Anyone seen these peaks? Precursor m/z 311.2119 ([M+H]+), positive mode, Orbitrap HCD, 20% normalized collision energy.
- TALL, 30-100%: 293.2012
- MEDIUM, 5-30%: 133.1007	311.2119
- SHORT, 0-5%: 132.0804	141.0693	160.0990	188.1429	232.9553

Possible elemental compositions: C20H26N2O (+0.4 ppm), C12H28ClFN6 (-0.6 ppm), C10H24F2N8O (+1.6 ppm), C12H30N4O3S (+2.5 ppm), C18H31O2P (-5.0 ppm); 7 CHNOPSFCl formulas within 5 ppm
What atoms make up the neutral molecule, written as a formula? C20H26N2O
Assign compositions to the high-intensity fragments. 293.2012 C20H25N2+; 133.1007 C10H13+
List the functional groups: alcohol; tertiary amine; aniline nitrogen; benzene ring; piperazine
Structure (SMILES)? Cc1ccc(C(O)CN2CCN(c3ccccc3)CC2)c(C)c1
What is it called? 1-(2,4-DIMETHYLPHENYL)-2-(4-PHENYLPIPERAZIN-1-YL)ETHAN-1-OL
